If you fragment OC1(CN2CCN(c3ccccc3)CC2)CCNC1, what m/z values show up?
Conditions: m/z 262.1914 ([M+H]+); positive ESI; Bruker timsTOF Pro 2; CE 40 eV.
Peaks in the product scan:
**s [30-100%]** 104.0500 [C7H6N+] 132.0814 [C9H10N+] 160.1002 [C10H12N2+]
**m [5-30%]** 70.0663 [C4H8N+] 77.0392 [C6H5+] 82.0666 [C5H8N+] 84.0815 [C5H10N+] 100.0767 [C5H10NO+] 120.0816 [C8H10N+] 175.1233 [C11H15N2+] 186.1155 [C12H14N2+] 215.1545 [C14H19N2+]
CCS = 164.6
